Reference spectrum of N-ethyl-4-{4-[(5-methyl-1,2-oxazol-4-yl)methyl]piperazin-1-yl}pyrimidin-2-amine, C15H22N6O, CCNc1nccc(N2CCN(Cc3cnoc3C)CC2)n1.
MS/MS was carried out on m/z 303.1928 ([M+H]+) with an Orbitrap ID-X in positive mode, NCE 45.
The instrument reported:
> 30 %: 54.034	96.044	165.113	208.156 | 5–30 %: 137.082	139.097	151.097	152.105	163.098	191.129	206.140	303.193
